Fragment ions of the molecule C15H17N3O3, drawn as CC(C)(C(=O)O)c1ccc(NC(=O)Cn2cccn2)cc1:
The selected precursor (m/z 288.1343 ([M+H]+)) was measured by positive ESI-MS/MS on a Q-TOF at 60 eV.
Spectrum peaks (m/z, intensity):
mz,intensity
81.0457,100
132.0816,56
106.0661,23
146.0973,20
147.1046,15
118.0782,8
91.0555,7
115.0556,6
130.0659,6
118.0661,6
79.0552,6
77.0394,6
